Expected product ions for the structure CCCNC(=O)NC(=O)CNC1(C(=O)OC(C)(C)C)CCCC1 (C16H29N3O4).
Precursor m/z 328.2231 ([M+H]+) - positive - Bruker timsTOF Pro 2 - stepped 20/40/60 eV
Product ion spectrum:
67.055 6
84.081 3
96.082 73
101.035 3
114.092 20
141.103 13
142.087 28
143.085 9
167.082 61
187.108 4
213.088 100
272.161 22
Collision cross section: 186.5
